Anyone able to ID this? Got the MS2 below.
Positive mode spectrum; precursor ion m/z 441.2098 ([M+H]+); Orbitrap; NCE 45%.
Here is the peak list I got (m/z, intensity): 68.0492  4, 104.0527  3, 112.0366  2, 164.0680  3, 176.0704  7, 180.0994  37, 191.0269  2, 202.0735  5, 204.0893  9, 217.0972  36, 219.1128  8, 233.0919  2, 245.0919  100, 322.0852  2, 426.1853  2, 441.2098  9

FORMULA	C21H27F3N4O3
SMILES	COc1ccc(OC)c(-c2cc(C(=O)NCC3CCN(CC(F)(F)F)CC3)n(C)n2)c1
